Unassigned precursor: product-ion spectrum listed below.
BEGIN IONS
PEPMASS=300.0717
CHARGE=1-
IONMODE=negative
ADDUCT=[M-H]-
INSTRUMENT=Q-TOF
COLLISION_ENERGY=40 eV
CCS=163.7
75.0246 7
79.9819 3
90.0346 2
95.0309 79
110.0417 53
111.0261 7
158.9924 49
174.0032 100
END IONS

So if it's [M-H]-, the molecule itself is 300.0717 + 1.0073 = 301.0790 Da.
Mass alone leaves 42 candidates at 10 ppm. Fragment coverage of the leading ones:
C12H14F2N3O2P -0.6 ppm, 100%
C13H16FNO4S +1.9 ppm, 100%
C6H11ClF3N9 +3.9 ppm, 100%
No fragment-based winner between C13H16FNO4S and C6H11ClF3N9; C13H16FNO4S is assigned (+1.9 ppm, RDBE 6).
Explaining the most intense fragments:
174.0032 C6H5FNO2S-, loss of C7H10O2
158.9924 C6H4FO2S-, loss of C7H11NO2
95.0309 C6H4F-, loss of C7H11NO4S
Likely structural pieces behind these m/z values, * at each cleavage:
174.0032 *NS(=O)(=O)c1cccc(F)c1
158.9924 *S(=O)(=O)c1cccc(F)c1
95.0309 *c1cccc(F)c1
Everything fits O=C(O)C1(NS(=O)(=O)c2cccc(F)c2)CCCCC1, a C13H16FNO4S molecule.
